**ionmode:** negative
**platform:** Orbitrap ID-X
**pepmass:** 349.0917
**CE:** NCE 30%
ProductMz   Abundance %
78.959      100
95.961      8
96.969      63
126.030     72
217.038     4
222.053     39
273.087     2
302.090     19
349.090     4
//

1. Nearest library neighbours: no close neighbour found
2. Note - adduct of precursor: [M-H]-
3. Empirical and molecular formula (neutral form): C11H19N4O7P
4. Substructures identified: tertiary amine, nitro, phosphate, morpholine, imidazole
5. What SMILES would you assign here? O=P(O)(O)OC(CN1CCOCC1)Cn1c([N+](=O)[O-])cnc1C
6. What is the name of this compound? Dextrorotation nimorazole phosphate ester
